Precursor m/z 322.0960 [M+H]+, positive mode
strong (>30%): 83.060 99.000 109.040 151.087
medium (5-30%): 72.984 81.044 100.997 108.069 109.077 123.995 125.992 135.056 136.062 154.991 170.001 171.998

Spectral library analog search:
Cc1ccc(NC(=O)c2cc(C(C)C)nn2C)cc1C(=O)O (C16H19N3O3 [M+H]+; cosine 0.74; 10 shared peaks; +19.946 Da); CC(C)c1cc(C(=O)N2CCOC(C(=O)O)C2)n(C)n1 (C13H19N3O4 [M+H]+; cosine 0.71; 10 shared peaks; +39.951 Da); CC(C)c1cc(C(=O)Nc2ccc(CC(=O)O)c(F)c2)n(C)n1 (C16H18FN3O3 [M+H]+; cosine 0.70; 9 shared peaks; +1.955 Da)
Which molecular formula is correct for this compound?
C15H16ClN3O3
Can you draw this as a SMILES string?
c1c(C(C)C)nn(C)c1C(=O)Nc1cc(Cl)cc(C(=O)O)c1
Proposed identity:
3-chloro-5-[1-methyl-3-(propan-2-yl)-1H-pyrazole-5-amido]benzoic acid
Instrument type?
Bruker timsTOF Pro 2
Energy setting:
60 eV
CCS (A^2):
183.5
